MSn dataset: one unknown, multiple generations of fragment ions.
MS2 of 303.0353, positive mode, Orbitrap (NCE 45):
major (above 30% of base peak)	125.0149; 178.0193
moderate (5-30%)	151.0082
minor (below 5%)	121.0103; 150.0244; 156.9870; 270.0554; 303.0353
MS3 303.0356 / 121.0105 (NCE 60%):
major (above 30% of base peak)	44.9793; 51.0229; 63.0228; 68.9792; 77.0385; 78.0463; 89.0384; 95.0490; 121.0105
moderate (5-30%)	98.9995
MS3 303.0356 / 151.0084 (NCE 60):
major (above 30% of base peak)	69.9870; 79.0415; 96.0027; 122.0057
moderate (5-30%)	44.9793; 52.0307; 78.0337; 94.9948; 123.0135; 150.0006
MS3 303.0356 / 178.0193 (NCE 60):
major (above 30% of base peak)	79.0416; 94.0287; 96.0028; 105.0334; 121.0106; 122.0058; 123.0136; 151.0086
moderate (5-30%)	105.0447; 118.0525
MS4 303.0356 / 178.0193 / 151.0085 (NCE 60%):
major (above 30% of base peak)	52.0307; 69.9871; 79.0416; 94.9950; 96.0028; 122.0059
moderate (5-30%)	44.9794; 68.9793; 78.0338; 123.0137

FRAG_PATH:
C15H12ClN2OS+, minus C8H7ClN2O gives C7H5S+
C15H12ClN2OS+, minus C7H6Cl gives C8H6N2OS+, minus CHN gives C7H5NOS+
Adduct: [M+H]+
Formula: C15H11ClN2OS
Smiles: Clc1cccc(CSc2ccc(-c3ccco3)nn2)c1
